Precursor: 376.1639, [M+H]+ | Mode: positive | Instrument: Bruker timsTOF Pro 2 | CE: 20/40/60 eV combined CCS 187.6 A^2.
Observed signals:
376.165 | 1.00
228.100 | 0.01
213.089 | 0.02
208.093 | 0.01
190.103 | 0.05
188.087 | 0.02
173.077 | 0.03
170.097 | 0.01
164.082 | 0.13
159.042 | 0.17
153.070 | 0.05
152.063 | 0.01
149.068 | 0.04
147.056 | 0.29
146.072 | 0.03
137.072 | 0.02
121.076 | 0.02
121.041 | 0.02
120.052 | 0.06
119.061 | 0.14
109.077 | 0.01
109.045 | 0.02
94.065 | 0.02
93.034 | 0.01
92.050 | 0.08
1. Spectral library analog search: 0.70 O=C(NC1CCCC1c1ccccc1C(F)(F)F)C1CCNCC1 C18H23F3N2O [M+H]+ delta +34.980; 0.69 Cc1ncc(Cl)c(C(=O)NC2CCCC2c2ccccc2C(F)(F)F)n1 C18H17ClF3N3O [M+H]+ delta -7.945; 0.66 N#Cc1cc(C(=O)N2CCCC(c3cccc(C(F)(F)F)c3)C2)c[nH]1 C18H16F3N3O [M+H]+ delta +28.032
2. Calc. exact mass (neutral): 375.1558
3. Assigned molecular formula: C20H20F3N3O
4. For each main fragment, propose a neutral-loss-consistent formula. 190.103 C12H13FN+; 173.077 C12H10F+; 164.082 C8H10N3O+; 159.042 C8H6F3+; 147.056 C8H7N2O+; 146.072 C8H8N3+; 119.061 C7H7N2+
5. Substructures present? amide, benzene ring, pyrimidine, trifluoromethyl
6. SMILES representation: O=C(NC1CCCC1c1ccccc1C(F)(F)F)c1cncnc1C1CC1
